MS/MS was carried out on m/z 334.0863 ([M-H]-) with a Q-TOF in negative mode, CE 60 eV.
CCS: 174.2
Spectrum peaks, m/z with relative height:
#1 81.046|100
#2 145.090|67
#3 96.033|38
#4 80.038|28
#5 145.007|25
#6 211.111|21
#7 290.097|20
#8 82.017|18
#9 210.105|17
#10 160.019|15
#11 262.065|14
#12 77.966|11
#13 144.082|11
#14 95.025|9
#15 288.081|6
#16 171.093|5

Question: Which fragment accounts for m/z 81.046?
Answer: C4H5N2-
Question: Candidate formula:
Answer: C15H17N3O4S
Question: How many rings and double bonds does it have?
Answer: 9
Question: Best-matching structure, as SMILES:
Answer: Cn1cnc(S(=O)(=O)Nc2cc3c(cc2C(=O)O)CCCC3)c1
